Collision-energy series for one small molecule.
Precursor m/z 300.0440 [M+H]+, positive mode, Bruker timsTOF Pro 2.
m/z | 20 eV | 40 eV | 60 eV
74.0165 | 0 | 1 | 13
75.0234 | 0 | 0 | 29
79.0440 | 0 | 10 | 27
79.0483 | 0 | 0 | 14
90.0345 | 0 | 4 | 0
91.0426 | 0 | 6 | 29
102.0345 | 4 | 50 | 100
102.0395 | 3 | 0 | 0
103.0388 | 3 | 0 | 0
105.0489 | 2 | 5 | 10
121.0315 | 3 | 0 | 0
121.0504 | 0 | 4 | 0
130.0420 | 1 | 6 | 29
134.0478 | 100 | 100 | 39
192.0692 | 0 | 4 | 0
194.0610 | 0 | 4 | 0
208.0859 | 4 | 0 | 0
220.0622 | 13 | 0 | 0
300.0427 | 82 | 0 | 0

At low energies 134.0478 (C7H6N2O+) dominates the spectrum; 102.0345 (C7H4N+) does so at high energies.
Fragments: 134.0478 C7H6N2O+, 102.0345 C7H4N+, 91.0426 C6H5N+, 75.0234 C6H3+, 74.0165 C6H2+
Formula: C14H9N3O3S
Smiles: N#Cc1cccc(S(=O)(=O)Nc2noc3ccccc23)c1
Name: N-(1,2-benzoxazol-3-yl)-3-cyanobenzene-1-sulfonamide
